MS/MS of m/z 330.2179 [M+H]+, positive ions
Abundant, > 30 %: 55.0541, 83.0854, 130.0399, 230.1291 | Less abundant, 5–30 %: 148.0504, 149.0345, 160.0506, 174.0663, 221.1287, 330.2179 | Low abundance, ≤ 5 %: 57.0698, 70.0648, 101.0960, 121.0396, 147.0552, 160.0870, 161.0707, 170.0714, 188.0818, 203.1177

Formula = C19H27N3O2
Rdbe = 8
Groups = pyridine
Smiles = CC(C)CC1COC(c2cccc(C3=NC(CC(C)C)CO3)n2)=N1
Instrument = Orbitrap ID-X
Collision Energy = NCE 45%
